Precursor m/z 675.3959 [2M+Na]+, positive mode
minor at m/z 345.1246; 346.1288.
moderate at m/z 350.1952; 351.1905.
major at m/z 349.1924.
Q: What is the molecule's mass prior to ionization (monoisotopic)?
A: 326.2028
Q: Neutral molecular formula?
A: C17H30N2O2S
Q: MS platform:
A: Bruker timsTOF Pro 2
Q: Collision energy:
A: 40 eV
Q: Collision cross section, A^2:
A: 264.9
